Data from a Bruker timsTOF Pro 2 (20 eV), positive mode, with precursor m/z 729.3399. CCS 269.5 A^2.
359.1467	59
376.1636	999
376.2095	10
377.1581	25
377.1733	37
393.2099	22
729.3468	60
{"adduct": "[2M+Na]+", "formula": "C20H23N3O3"}
